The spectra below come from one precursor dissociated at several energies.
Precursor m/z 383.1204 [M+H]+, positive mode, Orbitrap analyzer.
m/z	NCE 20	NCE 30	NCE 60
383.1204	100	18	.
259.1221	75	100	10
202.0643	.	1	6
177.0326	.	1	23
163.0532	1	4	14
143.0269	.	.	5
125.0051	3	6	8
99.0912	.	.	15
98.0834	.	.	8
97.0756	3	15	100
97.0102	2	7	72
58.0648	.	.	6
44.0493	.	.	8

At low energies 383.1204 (C16H23N4O3S2+) dominates the spectrum; 97.0756 (C5H9N2+) does so at high energies.
- Fragmentation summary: 259.1221 C10H19N4O2S+, 163.0532 C5H11N2O2S+, 99.0912 C5H11N2+, 97.0756 C5H9N2+, 97.0102 C5H5S+
- Write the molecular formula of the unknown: C16H22N4O3S2
- Structure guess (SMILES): s1cccc1CC(=O)N1CCCN(S(=O)(=O)c2cn(C)c(C)n2)CC1
